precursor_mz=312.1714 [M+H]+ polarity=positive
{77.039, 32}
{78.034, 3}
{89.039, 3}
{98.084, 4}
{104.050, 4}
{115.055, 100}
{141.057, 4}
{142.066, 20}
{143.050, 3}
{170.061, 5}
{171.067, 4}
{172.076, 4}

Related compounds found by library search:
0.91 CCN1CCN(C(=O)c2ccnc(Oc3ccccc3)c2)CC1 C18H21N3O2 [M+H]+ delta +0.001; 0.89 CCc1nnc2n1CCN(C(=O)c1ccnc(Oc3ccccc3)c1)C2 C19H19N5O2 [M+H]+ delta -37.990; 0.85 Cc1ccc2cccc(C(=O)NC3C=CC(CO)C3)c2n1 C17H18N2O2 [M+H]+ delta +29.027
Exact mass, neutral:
311.1634
Give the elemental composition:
C18H21N3O2
Write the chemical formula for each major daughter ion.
170.061 C11H8NO+, 142.066 C10H8N+, 77.039 C6H5+
Identify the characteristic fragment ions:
77.039 = phenyl
Q: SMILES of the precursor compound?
CC1CN(C)CCN1C(=O)c1ccnc(Oc2ccccc2)c1
MS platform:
Bruker timsTOF Pro 2
Energy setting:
60 eV
CCS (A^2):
188.4
